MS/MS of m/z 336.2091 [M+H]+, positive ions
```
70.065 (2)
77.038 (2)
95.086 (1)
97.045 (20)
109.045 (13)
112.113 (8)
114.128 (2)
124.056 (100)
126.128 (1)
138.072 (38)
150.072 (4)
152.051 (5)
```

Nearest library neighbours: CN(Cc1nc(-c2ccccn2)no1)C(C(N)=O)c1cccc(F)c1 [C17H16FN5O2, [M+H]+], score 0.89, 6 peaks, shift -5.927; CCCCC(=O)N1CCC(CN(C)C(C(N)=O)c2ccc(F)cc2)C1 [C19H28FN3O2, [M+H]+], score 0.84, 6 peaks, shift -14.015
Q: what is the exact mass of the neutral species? 335.2009
Which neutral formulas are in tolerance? C11H26FN9S (+0.7 ppm), C18H26FN3O2 (+2.7 ppm), C8H24F3N9O2 (+3.9 ppm), C13H29N5O3S (+8.1 ppm); 21 CHNOPSFCl formulas within 10 ppm
Which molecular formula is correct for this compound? C18H26FN3O2
Fragment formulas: 152.051 C8H7FNO+; 150.072 C9H9FN+; 138.072 C8H9FN+; 124.056 C7H7FN+; 112.113 C7H14N+; 109.045 C7H6F+; 97.045 C6H6F+
Diagnostic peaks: 109.045 = fluorobenzyl
What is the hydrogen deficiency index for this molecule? 7
Deduced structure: CC1CCCC(C)N1C(=O)CN(C)C(C(N)=O)c1cccc(F)c1
MS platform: Bruker timsTOF Pro 2
Energy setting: 60 eV
Collision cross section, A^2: 180.3
